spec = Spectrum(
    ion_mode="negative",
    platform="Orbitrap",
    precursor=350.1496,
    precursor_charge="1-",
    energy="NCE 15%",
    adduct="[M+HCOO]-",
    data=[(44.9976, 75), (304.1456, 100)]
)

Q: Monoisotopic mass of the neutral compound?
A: 305.1528
Q: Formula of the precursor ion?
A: C20H20N3O3-
Q: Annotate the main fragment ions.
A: 304.1456 C19H18N3O-
Q: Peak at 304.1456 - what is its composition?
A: C19H18N3O-
Q: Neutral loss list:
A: CH2O2 (formic acid from the adduct) to 304.1456
Q: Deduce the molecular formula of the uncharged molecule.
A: C19H19N3O
Q: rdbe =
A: 12
Q: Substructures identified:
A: amide, benzene ring, imidazole
Q: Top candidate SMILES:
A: n1ccn(CCCNC(=O)c2ccc(-c3ccccc3)cc2)c1
